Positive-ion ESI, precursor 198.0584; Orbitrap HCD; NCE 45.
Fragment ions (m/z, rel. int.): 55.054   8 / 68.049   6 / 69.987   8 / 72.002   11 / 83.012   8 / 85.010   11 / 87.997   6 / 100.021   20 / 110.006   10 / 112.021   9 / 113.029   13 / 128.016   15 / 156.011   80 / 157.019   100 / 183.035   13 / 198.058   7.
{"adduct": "[M+H]+", "neutral_mass": "197.0510", "precursor_ion": "C9H12NO2S+", "fragments": "183.035 C8H9NO2S+; 157.019 C6H7NO2S+; 156.011 C6H6NO2S+; 128.016 C5H6NOS+; 113.029 C5H7NS+; 112.021 C5H6NS+; 110.006 C5H4NS+; 100.021 C4H6NS+", "neutral_losses": "CH3 (a methyl radical) to 183.035", "formula": "C9H11NO2S", "rdbe": "5", "groups": "carboxylic acid, thiazole", "smiles": "C(c1nc(C)c(C(=O)O)s1)C1CC1"}
